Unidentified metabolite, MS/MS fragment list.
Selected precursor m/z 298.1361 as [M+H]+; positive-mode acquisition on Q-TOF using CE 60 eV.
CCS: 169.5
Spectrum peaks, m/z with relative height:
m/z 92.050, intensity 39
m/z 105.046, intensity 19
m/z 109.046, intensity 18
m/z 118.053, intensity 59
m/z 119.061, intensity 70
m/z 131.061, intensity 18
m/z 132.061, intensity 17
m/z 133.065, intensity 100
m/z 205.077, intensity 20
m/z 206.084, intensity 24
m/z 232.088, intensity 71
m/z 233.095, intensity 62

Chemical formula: C17H16FN3O
Which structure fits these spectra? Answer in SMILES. Fc1ccccc1C1CN(c2nc3ccccc3[nH]2)CCO1
